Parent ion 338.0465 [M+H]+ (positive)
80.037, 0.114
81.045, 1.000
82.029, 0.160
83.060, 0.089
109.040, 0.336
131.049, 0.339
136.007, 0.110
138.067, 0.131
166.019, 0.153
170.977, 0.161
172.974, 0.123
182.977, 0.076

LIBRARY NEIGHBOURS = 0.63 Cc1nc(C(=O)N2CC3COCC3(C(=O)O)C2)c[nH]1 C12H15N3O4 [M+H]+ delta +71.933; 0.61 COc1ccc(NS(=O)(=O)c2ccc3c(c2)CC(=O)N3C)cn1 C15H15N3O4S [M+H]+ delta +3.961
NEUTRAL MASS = 337.0385
CANDIDATE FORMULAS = C15H13Cl2N3O2 (+2.2 ppm), C8H15ClF3N5S2 (-5.1 ppm), C9H10F6N3O2P (-6.7 ppm); 105 CHNOPSFCl formulas within 10 ppm
FORMULA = C15H13Cl2N3O2
FRAGMENTS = 170.977 C8H5Cl2+, 131.049 C9H7O+, 109.040 C5H5N2O+, 82.029 C4H4NO+, 81.045 C4H5N2+
RDBE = 10
SMILES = CN(C(=O)c1ccnnc1)C1c2cc(Cl)cc(Cl)c2CC1O
INSTRUMENT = Bruker timsTOF Pro 2
COLLISION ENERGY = 60 eV
CCS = 182.1
